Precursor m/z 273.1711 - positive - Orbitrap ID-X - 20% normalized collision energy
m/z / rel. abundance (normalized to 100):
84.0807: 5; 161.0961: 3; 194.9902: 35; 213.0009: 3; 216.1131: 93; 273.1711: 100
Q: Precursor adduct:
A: [M+H]+
Q: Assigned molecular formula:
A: C15H20N4O
Q: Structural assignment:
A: COc1ccc2nc(N3CCN(C)CC3)c(C)nc2c1
